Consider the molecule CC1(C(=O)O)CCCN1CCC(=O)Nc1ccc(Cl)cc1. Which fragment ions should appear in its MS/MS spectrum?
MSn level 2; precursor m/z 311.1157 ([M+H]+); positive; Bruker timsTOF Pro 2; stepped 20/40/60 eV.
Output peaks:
strong (>30%): 114.0922 142.0869
medium (5-30%): 84.0817 265.1110 311.1168
weak (<5%): 96.0817
